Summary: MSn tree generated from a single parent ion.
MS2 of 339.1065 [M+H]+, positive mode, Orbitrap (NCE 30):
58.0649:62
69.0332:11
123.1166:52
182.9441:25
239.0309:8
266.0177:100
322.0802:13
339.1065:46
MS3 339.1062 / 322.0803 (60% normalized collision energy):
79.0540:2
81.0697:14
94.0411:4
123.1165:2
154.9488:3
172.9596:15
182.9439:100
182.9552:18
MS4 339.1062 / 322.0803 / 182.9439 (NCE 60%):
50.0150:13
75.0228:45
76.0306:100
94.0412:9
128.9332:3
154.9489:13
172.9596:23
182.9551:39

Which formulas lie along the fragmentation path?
C16H24BrN2O+, minus H3N gives C16H21BrNO+, minus C9H17N gives C7H4BrO+
Formula: C16H23BrN2O
Smiles: CC1(C)CC(NC(=O)c2cccc(Br)c2)CC(C)(C)N1
